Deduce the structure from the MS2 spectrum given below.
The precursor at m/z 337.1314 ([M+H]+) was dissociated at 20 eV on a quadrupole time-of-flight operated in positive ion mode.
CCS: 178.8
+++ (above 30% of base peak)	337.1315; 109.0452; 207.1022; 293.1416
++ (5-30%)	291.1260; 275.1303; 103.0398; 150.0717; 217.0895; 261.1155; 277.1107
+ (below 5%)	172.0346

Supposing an [M+H]+ ion, M works out to 337.1314 - 1.0073 = 336.1241 Da.
Of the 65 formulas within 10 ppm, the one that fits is C15H17FN4O4 (+2.2 ppm, RDBE 9).
Interpretation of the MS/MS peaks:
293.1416 C14H18FN4O2+, loss of carbon dioxide (CO2)
291.1260 C14H16FN4O2+, loss of formic acid (or H2O + CO) (CH2O2)
277.1107 C13H14FN4O2+, loss of C2H4O2
275.1303 C14H16FN4O+, loss of CH2O3
261.1155 C13H14FN4O+, loss of C2H4O3
217.0895 C11H10FN4+, loss of C4H8O4
109.0452 C7H6F+, loss of C8H12N4O4; fluorobenzyl
103.0398 C4H7O3+, loss of C11H11FN4O
The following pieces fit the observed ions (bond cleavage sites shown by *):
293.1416 *C(C)(OC)C(=O)Nc1nnn(Cc2ccccc2F)c1C
291.1260 *C(C)(OC)C(=O)Nc1nnn(Cc2ccccc2F)c1C
261.1155 *C(*)(C)C(=O)Nc1nnn(Cc2ccccc2F)c1C
109.0452 *Cc1ccccc1F
Identified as COC(C)(C(=O)O)C(=O)Nc1nnn(Cc2ccccc2F)c1C (molecular formula C15H17FN4O4).
Isomers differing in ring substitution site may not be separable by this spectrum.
